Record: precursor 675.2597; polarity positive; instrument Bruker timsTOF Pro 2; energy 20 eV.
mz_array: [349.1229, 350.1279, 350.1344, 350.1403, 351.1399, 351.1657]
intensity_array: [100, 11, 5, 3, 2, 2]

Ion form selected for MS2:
[2M+Na]+
Elemental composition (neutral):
C15H17F3N4O
